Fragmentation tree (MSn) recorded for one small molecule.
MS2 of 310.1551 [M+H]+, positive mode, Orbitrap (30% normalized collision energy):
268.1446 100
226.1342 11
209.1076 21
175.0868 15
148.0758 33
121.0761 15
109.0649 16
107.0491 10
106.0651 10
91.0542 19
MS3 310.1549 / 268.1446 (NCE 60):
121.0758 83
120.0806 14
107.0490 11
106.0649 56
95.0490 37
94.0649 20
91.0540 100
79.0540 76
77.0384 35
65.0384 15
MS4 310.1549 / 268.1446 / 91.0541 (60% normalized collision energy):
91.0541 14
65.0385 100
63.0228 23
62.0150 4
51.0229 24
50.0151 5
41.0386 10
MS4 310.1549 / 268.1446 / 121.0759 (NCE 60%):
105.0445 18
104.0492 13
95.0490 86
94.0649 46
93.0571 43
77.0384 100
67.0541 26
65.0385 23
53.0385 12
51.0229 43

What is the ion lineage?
C18H20N3O2+, minus C2H2O gives C16H18N3O+, minus C9H11N3O gives C7H7+
C18H20N3O2+, minus C2H2O gives C16H18N3O+, minus C9H9NO gives C7H9N2+
{"formula": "C18H19N3O2", "name": "Diacetazotol", "smiles": "CC(=O)N(C(C)=O)c1ccc(N=Nc2ccccc2C)cc1C"}
